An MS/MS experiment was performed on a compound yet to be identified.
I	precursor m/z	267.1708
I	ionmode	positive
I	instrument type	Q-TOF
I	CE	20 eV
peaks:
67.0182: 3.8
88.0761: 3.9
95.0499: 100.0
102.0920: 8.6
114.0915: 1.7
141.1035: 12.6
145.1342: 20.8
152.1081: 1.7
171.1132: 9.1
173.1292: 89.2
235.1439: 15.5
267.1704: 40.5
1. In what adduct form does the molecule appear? [M+H-H2O]+
2. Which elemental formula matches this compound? C14H24N2O4
3. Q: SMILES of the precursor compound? COCCN1CCCN(C(=O)CC2(O)CCC2)CC1=O
